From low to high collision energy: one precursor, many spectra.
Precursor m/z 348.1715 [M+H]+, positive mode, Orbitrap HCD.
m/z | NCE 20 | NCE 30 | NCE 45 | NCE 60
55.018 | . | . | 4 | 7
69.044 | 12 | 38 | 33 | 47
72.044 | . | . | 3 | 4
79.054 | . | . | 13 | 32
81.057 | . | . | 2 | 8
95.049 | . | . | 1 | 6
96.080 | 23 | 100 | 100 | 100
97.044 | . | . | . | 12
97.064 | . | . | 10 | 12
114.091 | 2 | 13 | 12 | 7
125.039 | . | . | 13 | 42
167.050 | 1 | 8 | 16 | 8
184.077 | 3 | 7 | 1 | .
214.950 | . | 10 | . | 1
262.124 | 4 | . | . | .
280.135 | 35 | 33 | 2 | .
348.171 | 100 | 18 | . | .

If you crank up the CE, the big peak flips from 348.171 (C18H23FN3O3+) to 96.080 (C6H10N+).
1. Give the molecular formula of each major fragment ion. 280.135 C15H19FNO3+; 167.050 C9H8FO2+; 125.039 C7H6FO+; 114.091 C6H12NO+; 97.064 C6H9O+; 97.044 C6H6F+; 96.080 C6H10N+; 79.054 C6H7+
2. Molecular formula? C18H22FN3O3
3. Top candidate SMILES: O=C(CCOc1ccccc1F)NC1CC(Cn2ccnc2)CC1O
